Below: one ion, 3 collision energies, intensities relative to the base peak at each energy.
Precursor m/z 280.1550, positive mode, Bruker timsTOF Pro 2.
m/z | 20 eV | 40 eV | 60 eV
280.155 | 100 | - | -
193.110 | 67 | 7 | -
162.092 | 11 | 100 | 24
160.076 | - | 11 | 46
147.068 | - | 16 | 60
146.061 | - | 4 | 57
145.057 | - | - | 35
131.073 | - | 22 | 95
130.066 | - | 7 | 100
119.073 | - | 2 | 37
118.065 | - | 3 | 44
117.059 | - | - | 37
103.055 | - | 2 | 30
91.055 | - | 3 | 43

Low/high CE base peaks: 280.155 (C15H22NO4+) / 130.066 (C9H8N+).
The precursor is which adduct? [M+H]+. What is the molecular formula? C15H21NO4. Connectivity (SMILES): c1ccc(C2CN(C(CC)C(=O)O)CCO2)cc1OC.
